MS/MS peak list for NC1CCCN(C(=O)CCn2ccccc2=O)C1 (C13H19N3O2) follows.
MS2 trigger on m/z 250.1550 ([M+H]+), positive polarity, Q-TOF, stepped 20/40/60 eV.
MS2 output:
mz:150.056 | height:100 | label:C8H8NO2+
mz:155.118 | height:93 | label:C8H15N2O+
mz:138.092 | height:82 | label:C8H12NO+
mz:84.081 | height:69 | label:C5H10N+
mz:96.045 | height:52 | label:C5H6NO+
mz:250.156 | height:19 | label:C13H20N3O2+
mz:78.034 | height:5 | label:C5H4N+
mz:137.108 | height:3 | label:C8H13N2+
